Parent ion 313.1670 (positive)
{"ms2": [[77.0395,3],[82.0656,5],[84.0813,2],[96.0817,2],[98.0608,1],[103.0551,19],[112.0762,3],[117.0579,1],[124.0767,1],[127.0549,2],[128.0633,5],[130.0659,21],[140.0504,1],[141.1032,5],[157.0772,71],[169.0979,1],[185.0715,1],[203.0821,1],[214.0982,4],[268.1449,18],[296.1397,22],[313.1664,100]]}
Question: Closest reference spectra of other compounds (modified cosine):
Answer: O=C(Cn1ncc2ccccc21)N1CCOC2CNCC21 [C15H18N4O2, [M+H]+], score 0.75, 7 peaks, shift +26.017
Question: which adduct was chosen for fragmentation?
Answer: [M+H]+
Question: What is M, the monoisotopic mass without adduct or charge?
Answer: 312.1586
Question: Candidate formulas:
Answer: C11H26Cl2N6 (+0.4 ppm), C14H29FO2S2 (+1.4 ppm), C17H20N4O2 (+3.5 ppm), C14H24N4O2S (-7.3 ppm); 31 CHNOPSFCl formulas within 10 ppm
Question: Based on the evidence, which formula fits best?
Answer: C17H20N4O2
Question: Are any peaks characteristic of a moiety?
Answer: 77.0395 = phenyl
Question: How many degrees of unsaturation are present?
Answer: 10
Question: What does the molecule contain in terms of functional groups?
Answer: amide; benzene ring; piperidine; pyrazole
Question: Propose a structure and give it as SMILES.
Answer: NC(=O)C1CCN(C(=O)Cn2cc(-c3ccccc3)cn2)CC1
Question: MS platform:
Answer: Bruker timsTOF Pro 2
Question: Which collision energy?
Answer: stepped 20/40/60 eV
Question: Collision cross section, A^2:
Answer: 175.4
